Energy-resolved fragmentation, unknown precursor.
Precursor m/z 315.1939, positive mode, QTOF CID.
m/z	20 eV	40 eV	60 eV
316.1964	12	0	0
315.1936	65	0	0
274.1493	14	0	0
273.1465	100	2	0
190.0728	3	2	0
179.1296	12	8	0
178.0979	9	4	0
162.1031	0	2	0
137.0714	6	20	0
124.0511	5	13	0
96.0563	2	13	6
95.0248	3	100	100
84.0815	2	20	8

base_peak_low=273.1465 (C13H17N6O+); base_peak_high=95.0248 (C4H3N2O+)
- What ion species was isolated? [M+H]+
- Top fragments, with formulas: 273.1465 C13H17N6O+, 179.1296 C9H15N4+, 137.0714 C7H9N2O+, 124.0511 C5H6N3O+, 96.0563 C4H6N3+, 95.0248 C4H3N2O+, 84.0815 C5H10N+
- Formula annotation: C16H22N6O
- Translate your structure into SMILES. CC(C)n1nccc1C(=O)N1CCC(Nc2cccnn2)CC1
- Record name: N-{1-[1-(propan-2-yl)-1H-pyrazole-5-carbonyl]piperidin-4-yl}pyridazin-3-amine
